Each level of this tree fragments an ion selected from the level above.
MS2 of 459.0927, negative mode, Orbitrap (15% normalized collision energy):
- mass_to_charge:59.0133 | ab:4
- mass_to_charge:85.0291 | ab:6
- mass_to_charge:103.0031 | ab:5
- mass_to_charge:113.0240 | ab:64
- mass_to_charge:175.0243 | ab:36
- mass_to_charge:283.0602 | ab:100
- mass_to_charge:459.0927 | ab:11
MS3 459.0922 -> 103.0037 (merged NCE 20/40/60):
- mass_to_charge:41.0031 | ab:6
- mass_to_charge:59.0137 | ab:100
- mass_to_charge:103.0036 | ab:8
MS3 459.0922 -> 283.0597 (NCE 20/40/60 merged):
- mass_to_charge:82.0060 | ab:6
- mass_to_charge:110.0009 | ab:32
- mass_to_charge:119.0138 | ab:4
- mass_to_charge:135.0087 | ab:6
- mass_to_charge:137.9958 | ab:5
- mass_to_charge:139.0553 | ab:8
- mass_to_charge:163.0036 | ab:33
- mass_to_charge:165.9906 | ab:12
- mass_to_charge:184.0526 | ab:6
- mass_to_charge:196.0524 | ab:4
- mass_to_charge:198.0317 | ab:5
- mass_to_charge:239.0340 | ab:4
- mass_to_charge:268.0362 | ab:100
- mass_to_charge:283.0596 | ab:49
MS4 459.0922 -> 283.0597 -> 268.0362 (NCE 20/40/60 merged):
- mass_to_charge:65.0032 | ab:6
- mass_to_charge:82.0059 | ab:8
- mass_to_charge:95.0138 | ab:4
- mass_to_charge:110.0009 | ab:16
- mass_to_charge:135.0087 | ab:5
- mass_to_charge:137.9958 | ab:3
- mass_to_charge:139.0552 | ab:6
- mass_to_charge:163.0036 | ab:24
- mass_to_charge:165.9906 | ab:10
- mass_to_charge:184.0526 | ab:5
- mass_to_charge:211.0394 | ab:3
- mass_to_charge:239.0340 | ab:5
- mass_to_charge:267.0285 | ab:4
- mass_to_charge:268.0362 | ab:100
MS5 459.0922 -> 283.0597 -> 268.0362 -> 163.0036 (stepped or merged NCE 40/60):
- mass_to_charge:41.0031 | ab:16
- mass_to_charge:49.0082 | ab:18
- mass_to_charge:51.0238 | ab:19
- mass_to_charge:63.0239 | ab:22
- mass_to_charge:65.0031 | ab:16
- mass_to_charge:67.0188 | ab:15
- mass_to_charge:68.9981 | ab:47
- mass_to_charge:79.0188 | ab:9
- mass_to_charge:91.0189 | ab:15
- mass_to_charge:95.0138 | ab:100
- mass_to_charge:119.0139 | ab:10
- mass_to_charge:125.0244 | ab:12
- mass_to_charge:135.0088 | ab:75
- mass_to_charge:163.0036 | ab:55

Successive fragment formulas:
C22H19O11- -(C19H16O7)-> C3H3O4-
C22H19O11- -(C6H8O6)-> C16H11O5- -(CH3)-> C15H8O5-
- Which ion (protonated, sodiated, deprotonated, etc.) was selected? [M-H]-
- Which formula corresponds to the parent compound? C22H20O11
- What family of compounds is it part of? Flavonoids / Flavonoid glycosides
- Name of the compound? Wogonoside
- Propose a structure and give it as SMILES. COc1c(OC2OC(C(=O)O)C(O)C(O)C2O)cc(O)c2c(=O)cc(-c3ccccc3)oc12
- Dominant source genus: Scutellaria
